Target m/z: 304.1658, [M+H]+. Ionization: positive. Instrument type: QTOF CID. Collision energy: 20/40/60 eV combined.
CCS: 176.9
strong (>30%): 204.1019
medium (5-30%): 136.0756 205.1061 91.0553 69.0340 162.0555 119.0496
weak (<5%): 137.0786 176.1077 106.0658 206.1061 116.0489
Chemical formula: C16H21N3O3
Canonical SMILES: CCC1Oc2cc(C(C)NC(=O)NC3CC3)ccc2NC1=O
